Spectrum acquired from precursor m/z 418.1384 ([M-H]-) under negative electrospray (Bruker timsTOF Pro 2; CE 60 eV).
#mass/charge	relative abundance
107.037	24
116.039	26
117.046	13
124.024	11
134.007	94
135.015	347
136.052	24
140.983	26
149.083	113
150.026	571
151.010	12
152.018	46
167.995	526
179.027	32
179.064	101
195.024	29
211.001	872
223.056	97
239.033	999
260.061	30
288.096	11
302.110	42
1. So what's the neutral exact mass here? 419.1450
2. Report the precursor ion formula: C19H24N5O2S2-
3. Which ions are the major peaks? 239.033 C10H11N2OS2-, 211.001 C8H7N2OS2-, 150.026 C7H6N2S-
4. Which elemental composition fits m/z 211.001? C8H7N2OS2-
5. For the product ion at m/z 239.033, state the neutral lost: C9H13N3O
6. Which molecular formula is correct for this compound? C19H25N5O2S2
7. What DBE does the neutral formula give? 10
8. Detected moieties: amide; thioether; thiophene; pyrazole; pyrimidine
9. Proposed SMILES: CCn1c(SC(C)C(=O)Nc2ccnn2C(C)C)nc2sc(C)c(C)c2c1=O
